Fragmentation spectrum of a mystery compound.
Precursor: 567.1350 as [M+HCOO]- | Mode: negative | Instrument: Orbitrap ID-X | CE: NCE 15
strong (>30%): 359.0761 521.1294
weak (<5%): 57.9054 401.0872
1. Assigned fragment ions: 521.1294 C24H25O13-, 359.0761 C18H15O8-
2. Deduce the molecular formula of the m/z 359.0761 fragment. C18H15O8-
3. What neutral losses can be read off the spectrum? CH2O2 (formic acid from the adduct) to 521.1294
4. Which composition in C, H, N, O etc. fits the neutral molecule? C24H26O13
5. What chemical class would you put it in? Isoflavonoids
6. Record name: Iridin
7. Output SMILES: COc1cc(-c2coc3cc(OC4OC(CO)C(O)C(O)C4O)c(OC)c(O)c3c2=O)cc(O)c1OC
